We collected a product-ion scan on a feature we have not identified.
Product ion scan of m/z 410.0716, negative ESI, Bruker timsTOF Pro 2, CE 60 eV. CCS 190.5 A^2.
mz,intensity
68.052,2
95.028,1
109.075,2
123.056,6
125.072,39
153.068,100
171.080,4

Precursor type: [M-H]-. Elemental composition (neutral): C17H22BrN3O4. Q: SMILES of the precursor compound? C(=O)(NCc1cccc(Br)c1)N1CCCC1C(=O)NCC(=O)OCC.
